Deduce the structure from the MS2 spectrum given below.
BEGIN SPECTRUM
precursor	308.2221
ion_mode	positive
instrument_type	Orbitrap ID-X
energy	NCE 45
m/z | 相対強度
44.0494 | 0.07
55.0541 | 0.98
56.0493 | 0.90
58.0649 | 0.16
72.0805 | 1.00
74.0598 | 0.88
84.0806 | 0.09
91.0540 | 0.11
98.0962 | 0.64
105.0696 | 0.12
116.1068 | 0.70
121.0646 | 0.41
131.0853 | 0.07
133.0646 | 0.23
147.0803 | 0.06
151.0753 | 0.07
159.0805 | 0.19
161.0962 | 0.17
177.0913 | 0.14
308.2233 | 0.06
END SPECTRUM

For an [M+H]+ ion, the uncharged species has mass 308.2221 - 1.0073 = 307.2148 Da.
We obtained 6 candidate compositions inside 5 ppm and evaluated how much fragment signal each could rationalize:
C18H29NO3 +0.3 ppm, 97%
C11H29N7OS -2.0 ppm, 81%
C13H30ClN5O +3.0 ppm, 81%
C15H30FNO4 -3.5 ppm, 78%
C12H30N5O2P +3.6 ppm, 78%
C18H29NO3 explains the most fragment signal, so it is taken as the formula (+0.3 ppm, 5 rings plus double bonds).
What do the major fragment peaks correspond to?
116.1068 C6H14NO+, loss of C12H16O2
74.0598 C3H8NO+, loss of C15H22O2
72.0805 C4H10N+, loss of C14H20O3
56.0493 C3H6N+, loss of C15H24O3
55.0541 C4H7+, loss of C14H23NO3
Substructures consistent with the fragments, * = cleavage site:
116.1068 *CC(O)CNC(C)C
74.0598 *CC(O)CN*
72.0805 *CNC(C)C
56.0493 *NC(C)C
Compound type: Benzenoids > Phenols > Tyrosols and derivatives
Thus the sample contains Levobetaxolol (C18H29NO3), drawn as O(CC(O)CNC(C)C)c1ccc(CCOCC2CC2)cc1.
